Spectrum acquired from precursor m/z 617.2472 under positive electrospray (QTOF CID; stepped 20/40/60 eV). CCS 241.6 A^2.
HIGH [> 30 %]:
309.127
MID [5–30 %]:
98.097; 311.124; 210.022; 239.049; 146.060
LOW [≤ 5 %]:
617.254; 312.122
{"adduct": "[2M+H]+", "formula": "C15H20N2O3S", "fragments": "309.127 C15H21N2O3S+; 239.049 C10H11N2O3S+; 210.022 C9H8NO3S+; 146.060 C9H8NO+; 98.097 C6H12N+", "smiles": "CC1(C)CCN(S(=O)(=O)c2ccc3c(c2)C(=O)NCC3)C1", "name": "7-[(3,3-dimethylpyrrolidin-1-yl)sulfonyl]-1,2,3,4-tetrahydroisoquinolin-1-one"}
